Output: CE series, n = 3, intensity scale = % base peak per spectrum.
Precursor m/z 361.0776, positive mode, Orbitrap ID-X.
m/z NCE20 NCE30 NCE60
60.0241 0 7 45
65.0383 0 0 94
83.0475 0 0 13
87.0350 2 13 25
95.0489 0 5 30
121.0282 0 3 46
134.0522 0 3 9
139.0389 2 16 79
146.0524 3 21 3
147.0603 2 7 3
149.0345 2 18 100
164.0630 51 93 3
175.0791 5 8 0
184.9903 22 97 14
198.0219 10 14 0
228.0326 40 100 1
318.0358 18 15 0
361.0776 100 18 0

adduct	[M+H]+
fragments	228.0326 C9H10NO4S+; 198.0219 C8H8NO3S+; 184.9903 C7H5O4S+; 146.0524 C5H6F2N3+; 121.0282 C7H5O2+; 95.0489 C6H7O+; 83.0475 C3H5N3+
formula	C13H14F2N4O4S
smiles	CN(Cc1ncnn1CC(F)F)S(=O)(=O)c1ccc(C(=O)O)cc1
